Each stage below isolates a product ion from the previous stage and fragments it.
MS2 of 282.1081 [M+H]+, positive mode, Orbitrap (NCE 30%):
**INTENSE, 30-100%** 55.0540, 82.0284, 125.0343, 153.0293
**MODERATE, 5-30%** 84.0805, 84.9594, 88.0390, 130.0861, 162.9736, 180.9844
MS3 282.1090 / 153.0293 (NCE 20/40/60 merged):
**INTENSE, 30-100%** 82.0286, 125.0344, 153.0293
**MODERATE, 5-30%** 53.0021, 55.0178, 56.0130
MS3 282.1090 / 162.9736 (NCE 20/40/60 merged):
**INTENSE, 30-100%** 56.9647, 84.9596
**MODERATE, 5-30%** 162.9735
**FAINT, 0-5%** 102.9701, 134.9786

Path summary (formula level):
C12H16N3O5+, minus C6H11NO2 gives C6H5N2O3+
FORMULA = C12H15N3O5
SMILES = N(CC(=O)O)(CC1CC1)C(=O)Cn1ccc(=O)[nH]c1=O
